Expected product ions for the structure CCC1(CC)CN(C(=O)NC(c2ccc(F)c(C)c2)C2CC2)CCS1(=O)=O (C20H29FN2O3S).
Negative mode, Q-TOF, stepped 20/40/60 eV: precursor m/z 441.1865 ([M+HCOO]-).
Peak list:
peak_mz | Abundance | Annotation
98.0977 | 4 | C6H12N-
190.0909 | 100 | C8H16NO2S-
204.0834 | 18 | C12H11FNO-
247.1255 | 14 | C14H16FN2O-
303.1885 | 7 | C18H24FN2O-
395.1804 | 83 | C20H28FN2O3S-
